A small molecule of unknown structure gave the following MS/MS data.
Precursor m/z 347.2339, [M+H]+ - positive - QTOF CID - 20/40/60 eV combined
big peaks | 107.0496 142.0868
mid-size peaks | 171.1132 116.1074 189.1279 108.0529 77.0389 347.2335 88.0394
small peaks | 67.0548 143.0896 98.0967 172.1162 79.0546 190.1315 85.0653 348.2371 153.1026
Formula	C20H30N2O3
Groups	alcohol, urea, benzene ring
Name	1-{[4-(cyclohexyloxy)phenyl]methyl}-3-[(3-hydroxycyclobutyl)methyl]-3-methylurea
Smiles	CN(CC1CC(O)C1)C(=O)NCc1ccc(OC2CCCCC2)cc1
